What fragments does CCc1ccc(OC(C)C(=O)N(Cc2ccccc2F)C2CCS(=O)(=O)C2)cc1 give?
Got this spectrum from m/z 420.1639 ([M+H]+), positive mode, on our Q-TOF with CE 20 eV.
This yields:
+++ (> 30 %): 257.134 244.081 [C11H15FNO2S+] 149.097 109.046 [C7H6F+] | ++ (5–30 %): 420.166 [C22H27FNO4S+] 324.127 [C16H22NO4S+] 190.054 [C7H12NO3S+] 162.059 [C6H12NO2S+] 136.044 [C4H10NO2S+] 135.081 | + (≤ 5 %): 123.061 121.065 [C8H9O+]
CCS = 198.4
